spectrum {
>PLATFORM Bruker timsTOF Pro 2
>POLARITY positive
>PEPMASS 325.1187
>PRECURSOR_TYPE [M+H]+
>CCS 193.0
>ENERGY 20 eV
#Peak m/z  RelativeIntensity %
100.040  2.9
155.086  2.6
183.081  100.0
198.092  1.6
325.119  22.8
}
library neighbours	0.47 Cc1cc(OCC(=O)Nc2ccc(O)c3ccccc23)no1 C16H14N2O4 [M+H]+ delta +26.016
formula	C18H16N2O4
precursor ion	C18H17N2O4+
fragments	183.081 C13H11O+
name	2-methyl-3-oxo-N-[(4-phenoxyphenyl)methyl]-2,3-dihydro-1,2-oxazole-5-carboxamide
smiles	Cn1oc(C(=O)NCc2ccc(Oc3ccccc3)cc2)cc1=O
